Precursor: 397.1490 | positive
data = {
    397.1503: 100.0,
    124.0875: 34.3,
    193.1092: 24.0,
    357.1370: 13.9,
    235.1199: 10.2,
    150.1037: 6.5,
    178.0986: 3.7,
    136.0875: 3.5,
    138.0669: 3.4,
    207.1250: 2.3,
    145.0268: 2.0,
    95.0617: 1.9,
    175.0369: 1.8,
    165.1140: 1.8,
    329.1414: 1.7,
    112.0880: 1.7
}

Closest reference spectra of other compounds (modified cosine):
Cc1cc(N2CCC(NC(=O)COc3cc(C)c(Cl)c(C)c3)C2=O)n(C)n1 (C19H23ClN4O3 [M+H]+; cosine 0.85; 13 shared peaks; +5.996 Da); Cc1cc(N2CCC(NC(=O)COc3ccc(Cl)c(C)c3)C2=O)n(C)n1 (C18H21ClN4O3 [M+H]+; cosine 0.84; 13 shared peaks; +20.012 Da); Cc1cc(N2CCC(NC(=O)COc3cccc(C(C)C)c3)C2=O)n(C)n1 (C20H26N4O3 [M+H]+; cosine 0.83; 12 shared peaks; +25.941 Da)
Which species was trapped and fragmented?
[M+H]+
Monoisotopic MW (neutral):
396.1409
Composition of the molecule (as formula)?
C18H19F3N4O3
What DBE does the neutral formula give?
10
Canonical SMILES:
Cc1cc(N2CCC(NC(=O)COc3ccc(C(F)(F)F)cc3)C2=O)n(C)n1
MS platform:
Bruker timsTOF Pro 2
Which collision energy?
20/40/60 eV combined
CCS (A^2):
197.9
